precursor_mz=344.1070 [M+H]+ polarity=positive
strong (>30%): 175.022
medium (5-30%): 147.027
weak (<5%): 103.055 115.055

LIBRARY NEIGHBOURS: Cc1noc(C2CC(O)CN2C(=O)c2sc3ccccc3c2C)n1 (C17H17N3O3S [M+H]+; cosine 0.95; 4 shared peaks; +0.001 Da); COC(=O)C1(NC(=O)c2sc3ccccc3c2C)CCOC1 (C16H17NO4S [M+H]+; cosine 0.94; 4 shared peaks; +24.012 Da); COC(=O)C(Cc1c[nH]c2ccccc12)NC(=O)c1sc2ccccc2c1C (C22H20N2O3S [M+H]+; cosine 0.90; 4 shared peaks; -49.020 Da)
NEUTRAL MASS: 343.0991
FORMULA: C17H17N3O3S
SMILES: Cc1nnc(C2COCCN2C(=O)c2sc3ccccc3c2C)o1
INSTRUMENT: Bruker timsTOF Pro 2
COLLISION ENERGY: stepped 20/40/60 eV
CCS: 179.7
